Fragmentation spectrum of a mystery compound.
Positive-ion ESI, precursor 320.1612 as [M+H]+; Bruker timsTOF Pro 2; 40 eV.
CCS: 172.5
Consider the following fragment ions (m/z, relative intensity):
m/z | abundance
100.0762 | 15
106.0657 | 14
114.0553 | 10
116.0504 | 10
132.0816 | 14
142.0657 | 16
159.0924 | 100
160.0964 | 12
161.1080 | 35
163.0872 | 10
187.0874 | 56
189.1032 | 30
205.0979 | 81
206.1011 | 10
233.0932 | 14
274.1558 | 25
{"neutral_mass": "319.1532", "precursor_ion": "C16H22N3O4+", "fragments": "205.0979 C11H13N2O2+, 187.0874 C11H11N2O+, 159.0924 C10H11N2+", "diagnostic_ions": "100.0762 = methylene-morpholinium", "formula": "C16H21N3O4", "rdbe": "8", "groups": "carboxylic acid; amide; aniline nitrogen; pyridine; piperidine; morpholine", "smiles": "O=C(O)c1cccc(N2CCCC(C(=O)N3CCOCC3)C2)n1"}
